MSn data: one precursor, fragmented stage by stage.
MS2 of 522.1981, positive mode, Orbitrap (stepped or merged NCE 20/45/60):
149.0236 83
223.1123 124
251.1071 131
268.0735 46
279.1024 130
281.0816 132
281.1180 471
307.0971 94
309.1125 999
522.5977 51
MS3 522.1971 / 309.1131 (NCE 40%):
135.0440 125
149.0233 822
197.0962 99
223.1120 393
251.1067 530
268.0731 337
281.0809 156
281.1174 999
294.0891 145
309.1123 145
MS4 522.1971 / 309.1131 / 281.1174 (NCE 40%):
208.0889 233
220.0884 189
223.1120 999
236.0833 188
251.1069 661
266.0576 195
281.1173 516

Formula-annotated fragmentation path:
C25H32NO11+, minus C6H15NO7 gives C19H17O4+, minus CO gives C18H17O3+
{"adduct": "[M+NH4]+", "formula": "C25H28O11", "class": "2-arylbenzofuran flavonoids", "smiles": "COc1cc(C(O)CCOC2OC(CO)C(O)C(O)C2O)cc2cc(-c3ccc4c(c3)OCO4)oc12", "reported_from": "Styrax obassis"}
